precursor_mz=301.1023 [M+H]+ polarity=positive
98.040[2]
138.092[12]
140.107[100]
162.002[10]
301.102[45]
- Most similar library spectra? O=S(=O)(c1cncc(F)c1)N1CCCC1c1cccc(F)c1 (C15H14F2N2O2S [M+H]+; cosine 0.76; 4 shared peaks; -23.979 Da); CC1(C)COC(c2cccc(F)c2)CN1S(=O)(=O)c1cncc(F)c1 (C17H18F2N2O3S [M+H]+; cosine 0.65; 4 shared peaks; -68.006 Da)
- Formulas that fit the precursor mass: C13H17FN2O3S (+2.1 ppm), C11H19F2O5P (+4.0 ppm), C13H20N2O2S2 (-5.3 ppm), C9H17FN2O8 (-6.2 ppm), C12H20Cl2F2N2 (-7.1 ppm); 47 CHNOPSFCl formulas within 10 ppm
- From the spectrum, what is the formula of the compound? C13H17FN2O3S
- What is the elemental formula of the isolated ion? C13H18FN2O3S+
- Can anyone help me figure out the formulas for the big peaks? 162.002 C5H5FNO2S+, 140.107 C8H14NO+, 138.092 C8H12NO+
- Enter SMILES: O1CCN(S(=O)(=O)c2cncc(F)c2)C2CCCCC12
- Which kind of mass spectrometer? Bruker timsTOF Pro 2
- Energy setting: 20 eV
- CCS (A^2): 167.7
